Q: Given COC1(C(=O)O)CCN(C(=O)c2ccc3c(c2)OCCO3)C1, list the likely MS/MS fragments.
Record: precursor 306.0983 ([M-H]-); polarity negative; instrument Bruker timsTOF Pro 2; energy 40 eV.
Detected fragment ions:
Peak: 77.041 / 4 = C6H5-; Peak: 79.020 / 12 = C5H3O-; Peak: 104.016 / 3 = C6H2NO-; Peak: 107.015 / 25 = C6H3O2-; Peak: 109.031 / 5 = C6H5O2-; Peak: 122.024 / 5; Peak: 132.011 / 3 = C7H2NO2-; Peak: 135.045 / 72 = C8H7O2-; Peak: 160.041 / 34 = C9H6NO2-; Peak: 162.019 / 8; Peak: 163.026 / 24; Peak: 163.030 / 4 = C8H5NO3-; Peak: 178.051 / 100; Peak: 201.056 / 15; Peak: 206.085 / 5 = C11H12NO3-; Peak: 230.084 / 23 = C13H12NO3-; Peak: 234.077 / 4 = C12H12NO4-; Peak: 262.109 / 20 = C14H16NO4-; Peak: 274.074 / 6 = C14H12NO5-
